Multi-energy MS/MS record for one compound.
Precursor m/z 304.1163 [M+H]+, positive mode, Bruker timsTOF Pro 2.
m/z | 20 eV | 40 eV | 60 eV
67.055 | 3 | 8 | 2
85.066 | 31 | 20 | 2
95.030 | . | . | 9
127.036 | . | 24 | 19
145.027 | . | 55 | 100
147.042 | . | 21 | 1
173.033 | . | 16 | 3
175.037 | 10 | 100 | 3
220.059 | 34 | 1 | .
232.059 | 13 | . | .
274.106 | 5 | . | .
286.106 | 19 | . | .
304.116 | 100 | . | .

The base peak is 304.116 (C14H17F3NO3+) when the collision energy is low and 145.027 (C7H4F3+) when it is high.
1. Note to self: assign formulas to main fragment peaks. 286.106 C14H15F3NO2+, 232.059 C10H9F3NO2+, 220.059 C9H9F3NO2+, 175.037 C8H6F3O+, 147.042 C7H6F3+, 145.027 C7H4F3+, 85.066 C5H9O+
2. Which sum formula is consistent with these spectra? C14H16F3NO3
3. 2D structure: O=C(COc1cccc(C(F)(F)F)c1)NCC1CCCO1
